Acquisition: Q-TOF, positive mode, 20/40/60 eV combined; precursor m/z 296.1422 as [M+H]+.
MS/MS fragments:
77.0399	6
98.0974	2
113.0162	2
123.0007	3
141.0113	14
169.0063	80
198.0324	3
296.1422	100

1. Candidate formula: C16H22ClNO2
2. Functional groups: carboxylic acid; tertiary amine; benzene ring; aryl chloride
3. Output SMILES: CCC1CCCCCN1Cc1cc(C(=O)O)ccc1Cl
